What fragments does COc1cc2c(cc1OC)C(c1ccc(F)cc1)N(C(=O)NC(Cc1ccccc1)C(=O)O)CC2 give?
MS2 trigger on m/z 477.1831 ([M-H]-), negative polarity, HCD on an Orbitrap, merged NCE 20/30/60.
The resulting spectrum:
x=477.1808 y=2
x=190.0494 y=100
x=147.0439 y=35
x=91.0545 y=7
x=41.9979 y=7
